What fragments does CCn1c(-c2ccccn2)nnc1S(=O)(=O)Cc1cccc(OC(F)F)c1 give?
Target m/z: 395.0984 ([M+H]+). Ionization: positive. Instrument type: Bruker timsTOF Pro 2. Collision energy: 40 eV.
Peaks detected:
105.045  10%
107.050  4% [C7H7O+]
109.045  14% [C7H6F+]
131.061  34%
150.046  3%
157.046  100% [C8H7F2O+]
206.084  3%
207.091  5%
208.088  20%
235.098  68%
237.113  4%
263.093  6%
263.130  10%
283.100  7%
303.106  8%
331.137  4%
